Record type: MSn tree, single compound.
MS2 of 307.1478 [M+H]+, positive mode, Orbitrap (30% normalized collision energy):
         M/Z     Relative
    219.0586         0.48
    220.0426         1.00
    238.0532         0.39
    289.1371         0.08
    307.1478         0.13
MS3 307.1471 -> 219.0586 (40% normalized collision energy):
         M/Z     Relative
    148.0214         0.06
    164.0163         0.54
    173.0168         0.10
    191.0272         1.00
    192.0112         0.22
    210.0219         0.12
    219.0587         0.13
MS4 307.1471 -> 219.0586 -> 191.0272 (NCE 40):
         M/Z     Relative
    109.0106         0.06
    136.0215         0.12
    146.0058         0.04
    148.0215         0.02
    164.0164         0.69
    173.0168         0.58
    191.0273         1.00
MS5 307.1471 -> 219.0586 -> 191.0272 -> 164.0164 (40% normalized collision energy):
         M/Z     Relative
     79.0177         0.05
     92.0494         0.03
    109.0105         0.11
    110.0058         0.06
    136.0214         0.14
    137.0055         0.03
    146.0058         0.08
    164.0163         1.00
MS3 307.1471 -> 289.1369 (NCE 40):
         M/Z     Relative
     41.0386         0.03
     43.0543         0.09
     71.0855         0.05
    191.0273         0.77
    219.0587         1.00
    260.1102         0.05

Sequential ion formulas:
C16H23N2O2S+ -(C5H12O)-> C11H11N2OS+ -(C2H4)-> C9H7N2OS+ -(CHN)-> C8H6NOS+
C16H23N2O2S+ -(H2O)-> C16H21N2OS+
{"formula": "C16H22N2O2S", "smiles": "CCn1ccc2sc(C)c(C(=O)NCCC(C)C)c2c1=O"}
